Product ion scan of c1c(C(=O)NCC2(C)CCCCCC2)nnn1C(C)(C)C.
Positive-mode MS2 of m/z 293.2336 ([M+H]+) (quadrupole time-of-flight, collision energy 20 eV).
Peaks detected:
strong (>30%): 209.1658 237.1715 [C12H21N4O+]
medium (5-30%): 85.0402 99.0560 164.1442 181.1709 293.2342 [C16H29N4O+]
weak (<5%): 113.0467 [C3H5N4O+] 140.1442 [C9H18N+] 152.1444 [C10H18N+] 180.1392 192.1391
